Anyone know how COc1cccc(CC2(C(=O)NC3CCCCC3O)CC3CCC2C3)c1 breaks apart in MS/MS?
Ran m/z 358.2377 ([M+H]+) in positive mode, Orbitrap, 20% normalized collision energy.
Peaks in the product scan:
BEGIN PEAKS
98.0964 / 0.12
116.1069 / 0.12
215.1432 / 1.00
243.1379 / 0.02
358.2372 / 0.20
END PEAKS
